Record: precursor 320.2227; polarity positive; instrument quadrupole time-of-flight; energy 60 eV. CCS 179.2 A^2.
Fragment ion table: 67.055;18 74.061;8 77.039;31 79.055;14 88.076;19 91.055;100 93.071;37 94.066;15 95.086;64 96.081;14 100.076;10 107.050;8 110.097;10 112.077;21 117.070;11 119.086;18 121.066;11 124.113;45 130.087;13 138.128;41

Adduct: [M+H]+. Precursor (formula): C19H30NO3+. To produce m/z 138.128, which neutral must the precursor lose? C10H14O3. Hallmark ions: 77.039 = phenyl. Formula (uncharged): C19H29NO3. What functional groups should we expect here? alcohol, tertiary amine, benzene ring, morpholine. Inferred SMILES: C1N(CC(O)COc2ccccc2C)CCOC12CCCCC2.
